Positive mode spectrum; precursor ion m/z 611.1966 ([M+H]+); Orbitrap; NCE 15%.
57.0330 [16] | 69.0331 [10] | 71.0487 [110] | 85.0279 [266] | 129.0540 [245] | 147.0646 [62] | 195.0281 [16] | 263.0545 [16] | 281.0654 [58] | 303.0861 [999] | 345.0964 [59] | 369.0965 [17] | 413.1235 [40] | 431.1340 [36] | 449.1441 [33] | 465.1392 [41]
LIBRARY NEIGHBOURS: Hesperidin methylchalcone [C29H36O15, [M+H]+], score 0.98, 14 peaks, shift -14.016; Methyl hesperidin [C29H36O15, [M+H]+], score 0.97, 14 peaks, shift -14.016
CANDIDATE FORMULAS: C25H32ClFN8O5S (+0.7 ppm), C28H34O15 (-0.7 ppm), C24H37Cl2FN6O5S (-2.3 ppm), C34H31N2O7P (+4.0 ppm); 448 CHNOPSFCl formulas within 5 ppm
FORMULA: C28H34O15
CLASS: Phenylpropanoids and polyketides > Flavonoids > Flavonoid glycosides
NAME: hesperidin
SMILES: COc1ccc(C2CC(=O)c3c(O)cc(OC4OC(COC5OC(C)C(O)C(O)C5O)C(O)C(O)C4O)cc3O2)cc1O
MAIN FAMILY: Rutaceae
